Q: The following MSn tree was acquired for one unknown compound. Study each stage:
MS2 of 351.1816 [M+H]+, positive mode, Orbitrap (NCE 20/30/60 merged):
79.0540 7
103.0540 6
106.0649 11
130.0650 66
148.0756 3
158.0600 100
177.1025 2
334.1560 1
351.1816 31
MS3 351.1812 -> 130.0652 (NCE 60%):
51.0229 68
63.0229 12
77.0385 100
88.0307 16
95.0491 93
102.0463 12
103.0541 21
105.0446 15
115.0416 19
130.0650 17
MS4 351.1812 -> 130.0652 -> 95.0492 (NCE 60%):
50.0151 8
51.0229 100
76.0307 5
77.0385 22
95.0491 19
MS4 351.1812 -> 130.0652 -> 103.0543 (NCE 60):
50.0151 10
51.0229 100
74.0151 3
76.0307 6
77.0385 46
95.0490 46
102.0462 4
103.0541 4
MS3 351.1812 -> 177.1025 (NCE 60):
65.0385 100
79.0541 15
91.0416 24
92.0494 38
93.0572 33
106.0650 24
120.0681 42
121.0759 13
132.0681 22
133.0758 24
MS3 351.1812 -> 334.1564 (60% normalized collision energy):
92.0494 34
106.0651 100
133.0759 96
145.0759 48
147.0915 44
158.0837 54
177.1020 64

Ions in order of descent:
C20H23N4O2+ -(C11H15N3O2)-> C9H8N+ -(CHN)-> C8H7+
C20H23N4O2+ -(C10H10N2O)-> C10H13N2O+
C20H23N4O2+ -(H3N)-> C20H20N3O2+
Formula	C20H22N4O2
Smiles	Cc1cc2ccc(C(=O)NCc3cccc(N4CCOCC4)n3)cn2c1
